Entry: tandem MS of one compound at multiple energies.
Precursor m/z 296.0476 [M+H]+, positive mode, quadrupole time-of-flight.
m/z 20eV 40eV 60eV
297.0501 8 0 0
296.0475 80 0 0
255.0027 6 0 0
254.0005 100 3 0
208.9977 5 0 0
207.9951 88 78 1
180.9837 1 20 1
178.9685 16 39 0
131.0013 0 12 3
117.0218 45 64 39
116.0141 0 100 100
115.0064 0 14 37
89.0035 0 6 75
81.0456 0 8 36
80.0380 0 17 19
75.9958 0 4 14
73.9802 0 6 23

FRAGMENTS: 254.0005 C6H9ClN3O4S+; 207.9951 C5H7ClN3O2S+; 180.9837 C4H6ClN2O2S+; 178.9685 C4H4ClN2O2S+; 117.0218 C4H6ClN2+; 81.0456 C4H5N2+; 80.0380 C4H4N2+
FORMULA: C9H14ClN3O4S
NAME: 2-[N-(propan-2-yl)-4-chloro-1-methyl-1H-pyrazole-5-sulfonamido]acetic acid
SMILES: CC(C)N(CC(=O)O)S(=O)(=O)c1c(Cl)cnn1C
